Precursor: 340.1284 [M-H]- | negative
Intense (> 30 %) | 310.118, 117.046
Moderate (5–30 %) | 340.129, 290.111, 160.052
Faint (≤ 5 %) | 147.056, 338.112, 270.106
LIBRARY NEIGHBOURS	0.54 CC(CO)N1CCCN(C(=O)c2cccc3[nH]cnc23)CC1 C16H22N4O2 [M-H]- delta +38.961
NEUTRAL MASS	341.1351
FORMULA	C16H18F3N3O2
PRECURSOR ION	C16H17F3N3O2-
GROUPS	amide; alcohol; benzene ring; imidazole; trifluoromethyl
SMILES	O=C(NC1CCC(C(F)(F)F)CC1)c1ccc2[nH]c(CO)nc2c1
INSTRUMENT	Bruker timsTOF Pro 2
COLLISION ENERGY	40 eV
CCS	184.0
